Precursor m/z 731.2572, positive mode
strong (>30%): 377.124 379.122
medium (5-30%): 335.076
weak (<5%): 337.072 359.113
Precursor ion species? [2M+Na]+
Predicted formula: C17H23ClN2O4
Which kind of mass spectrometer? Bruker timsTOF Pro 2
Energy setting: 60 eV
Collision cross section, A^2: 273.6
